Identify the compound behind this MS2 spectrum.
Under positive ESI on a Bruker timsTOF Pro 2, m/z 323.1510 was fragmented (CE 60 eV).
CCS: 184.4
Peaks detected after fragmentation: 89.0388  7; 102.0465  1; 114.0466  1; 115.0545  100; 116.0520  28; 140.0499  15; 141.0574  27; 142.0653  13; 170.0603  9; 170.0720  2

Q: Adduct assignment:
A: [M+H]+
Q: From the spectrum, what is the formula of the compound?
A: C18H18N4O2
Q: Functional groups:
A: amide, alcohol, nitrile, benzene ring, pyrazole
Q: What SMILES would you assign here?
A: N#CC1(c2ccc(C(=O)NC3CC(O)C3n3cccn3)cc2)CC1
